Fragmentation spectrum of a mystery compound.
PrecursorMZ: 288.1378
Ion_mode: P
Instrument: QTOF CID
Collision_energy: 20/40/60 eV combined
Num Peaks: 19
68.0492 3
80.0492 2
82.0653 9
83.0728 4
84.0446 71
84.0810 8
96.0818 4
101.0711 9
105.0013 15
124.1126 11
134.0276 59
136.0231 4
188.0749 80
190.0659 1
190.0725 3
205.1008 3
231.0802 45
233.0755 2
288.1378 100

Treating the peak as [M+H]+ leaves a neutral of 288.1378 - 1.0073 = 287.1305 Da.
30 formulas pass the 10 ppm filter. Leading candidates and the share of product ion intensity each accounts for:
C10H15F2N7O -0.3 ppm, 80%
C12H21N3O3S +0.6 ppm, 99%
C13H14FN7 +3.7 ppm, 72%
C8H17N9OS +9.9 ppm, 76%
A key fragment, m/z 136.0231, matches C7H6NS+ derived from C12H21N3O3S and has no counterpart in C10H15F2N7O.
The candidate C12H21N3O3S wins on explained fragment intensity; error +0.6 ppm, RDBE 4.
Key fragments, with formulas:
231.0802 C9H15N2O3S+, loss of C3H7N
188.0749 C8H14NO2S+, loss of C4H8N2O
134.0276 C4H8NO2S+, loss of C8H14N2O
105.0013 C3H5O2S+, loss of C9H17N3O
101.0711 C4H9N2O+, loss of C8H13NO2S
84.0810 C5H10N+, loss of C7H12N2O3S; tetrahydropyridinium (piperidine type)
84.0446 C4H6NO+, loss of C8H16N2O2S
83.0728 C5H9N+, loss of C7H13N2O3S
82.0653 C5H8N+, loss of C7H14N2O3S
Likely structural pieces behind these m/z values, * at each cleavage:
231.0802 *C(=O)NC1CCN(S(=O)(=O)C2CC2)CC1
188.0749 *C1CCN(S(=O)(=O)C2CC2)CC1
105.0013 *S(=O)(=O)C1CC1
101.0711 *NC(=O)N1CCC1
Identified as O=C(NC1CCN(S(=O)(=O)C2CC2)CC1)N1CCC1 (molecular formula C12H21N3O3S).
